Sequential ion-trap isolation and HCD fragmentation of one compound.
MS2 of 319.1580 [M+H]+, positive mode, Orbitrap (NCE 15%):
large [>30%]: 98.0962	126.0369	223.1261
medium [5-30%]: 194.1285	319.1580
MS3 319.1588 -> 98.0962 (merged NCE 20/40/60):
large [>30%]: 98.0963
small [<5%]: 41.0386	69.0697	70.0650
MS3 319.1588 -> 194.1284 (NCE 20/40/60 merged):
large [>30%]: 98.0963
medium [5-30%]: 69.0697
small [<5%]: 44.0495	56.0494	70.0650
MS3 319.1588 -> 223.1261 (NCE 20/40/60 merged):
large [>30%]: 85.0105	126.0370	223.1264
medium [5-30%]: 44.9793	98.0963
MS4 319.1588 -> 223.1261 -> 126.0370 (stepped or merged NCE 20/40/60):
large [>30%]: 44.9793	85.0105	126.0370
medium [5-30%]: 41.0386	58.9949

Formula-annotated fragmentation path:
C16H23N4OS+ -(C10H11N3OS)-> C6H12N+
C16H23N4OS+ -(C6H7NS)-> C10H16N3O+
C16H23N4OS+ -(C4H4N2O)-> C12H19N2S+ -(C6H11N)-> C6H8NS+
formula	C16H22N4OS
smiles	Cc1nc(C)c(CN2CCC(COc3cnccn3)CC2)s1
